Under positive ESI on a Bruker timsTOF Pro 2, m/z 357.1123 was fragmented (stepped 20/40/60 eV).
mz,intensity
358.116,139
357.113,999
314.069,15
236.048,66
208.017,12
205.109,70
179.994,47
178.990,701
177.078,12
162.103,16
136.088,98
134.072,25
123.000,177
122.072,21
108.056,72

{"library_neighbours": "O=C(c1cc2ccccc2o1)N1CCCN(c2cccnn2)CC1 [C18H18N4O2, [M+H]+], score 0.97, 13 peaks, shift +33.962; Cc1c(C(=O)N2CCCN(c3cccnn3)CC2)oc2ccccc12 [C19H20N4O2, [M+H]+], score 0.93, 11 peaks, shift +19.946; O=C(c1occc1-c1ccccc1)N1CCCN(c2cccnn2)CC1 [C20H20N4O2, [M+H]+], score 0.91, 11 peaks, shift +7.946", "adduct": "[M+H]+", "formula": "C18H17ClN4O2", "fragments": "205.109 C10H13N4O+; 178.990 C9H4ClO2+; 136.088 C7H10N3+; 123.000 C7H4Cl+; 108.056 C5H6N3+", "rdbe": "12", "smiles": "O=C(c1cc2cc(Cl)ccc2o1)N1CCCN(c2cccnn2)CC1"}
